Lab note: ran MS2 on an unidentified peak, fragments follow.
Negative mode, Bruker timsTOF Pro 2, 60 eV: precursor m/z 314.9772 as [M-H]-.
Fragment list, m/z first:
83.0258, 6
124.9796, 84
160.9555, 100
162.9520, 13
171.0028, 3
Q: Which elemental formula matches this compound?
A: C12H10Cl2N2O2S
Q: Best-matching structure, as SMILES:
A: CC(=O)Nc1nc(COc2cccc(Cl)c2Cl)cs1
